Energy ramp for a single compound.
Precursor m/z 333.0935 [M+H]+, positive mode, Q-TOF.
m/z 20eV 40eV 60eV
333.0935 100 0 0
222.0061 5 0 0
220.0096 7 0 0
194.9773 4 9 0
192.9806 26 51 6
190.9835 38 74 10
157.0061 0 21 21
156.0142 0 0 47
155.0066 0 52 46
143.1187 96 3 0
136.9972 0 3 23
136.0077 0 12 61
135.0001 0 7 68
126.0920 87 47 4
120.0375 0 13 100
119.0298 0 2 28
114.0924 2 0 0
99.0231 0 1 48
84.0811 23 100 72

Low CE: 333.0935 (C15H20Cl2FN2O+) most intense. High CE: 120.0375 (C8H5F+) most intense.
Identify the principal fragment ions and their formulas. 190.9835 C8H6Cl2F+, 156.0142 C8H6ClF+, 155.0066 C8H5ClF+, 143.1187 C7H15N2O+, 136.0077 C8H5Cl+, 135.0001 C8H4Cl+, 126.0920 C7H12NO+, 120.0375 C8H5F+
Composition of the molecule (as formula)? C15H19Cl2FN2O
Deduced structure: C(C)(=O)N1CCC(NC(C)c2c(Cl)ccc(F)c2Cl)CC1
Name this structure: 1-(4-{[1-(2,6-dichloro-3-fluorophenyl)ethyl]amino}piperidin-1-yl)ethan-1-one
